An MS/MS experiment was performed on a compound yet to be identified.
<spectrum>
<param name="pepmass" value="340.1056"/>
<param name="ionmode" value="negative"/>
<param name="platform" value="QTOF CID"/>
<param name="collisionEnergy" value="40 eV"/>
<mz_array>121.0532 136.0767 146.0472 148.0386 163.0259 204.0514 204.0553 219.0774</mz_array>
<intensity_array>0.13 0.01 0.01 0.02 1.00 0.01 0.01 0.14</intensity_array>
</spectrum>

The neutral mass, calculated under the [M-H]- assumption, is 340.1056 + 1.0073 = 341.1129 Da.
formula_candidates=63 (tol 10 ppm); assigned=C16H15N5O4; error=+1.4 ppm; rdbe=12
Fragment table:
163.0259 C6H3N4O2-, loss of C10H11NO2
121.0532 C5H5N4-, loss of C11H9NO4
Fragment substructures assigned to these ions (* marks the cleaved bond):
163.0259 *n1c(-c2cnccn2)noc1=O
Conclusion: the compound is COc1ccc(C)cc1NC(=O)Cn1c(-c2cnccn2)noc1=O, formula C16H15N5O4.
